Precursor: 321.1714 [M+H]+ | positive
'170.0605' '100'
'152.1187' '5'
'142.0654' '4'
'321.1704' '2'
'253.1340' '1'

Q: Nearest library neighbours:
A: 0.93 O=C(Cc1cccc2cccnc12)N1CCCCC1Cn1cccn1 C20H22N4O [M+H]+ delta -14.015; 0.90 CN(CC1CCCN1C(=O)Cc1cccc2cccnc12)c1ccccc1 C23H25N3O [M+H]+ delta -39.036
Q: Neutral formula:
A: C19H20N4O
Q: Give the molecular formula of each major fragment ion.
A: 170.0605 C11H8NO+, 152.1187 C8H14N3+, 142.0654 C10H8N+
Q: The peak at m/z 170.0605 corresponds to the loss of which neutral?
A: C8H13N3
Q: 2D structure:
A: O=C(Cc1cccc2cccnc12)N1CCCC1Cn1cccn1
Q: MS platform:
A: Bruker timsTOF Pro 2
Q: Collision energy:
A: 20 eV
Q: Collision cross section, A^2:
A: 168.2
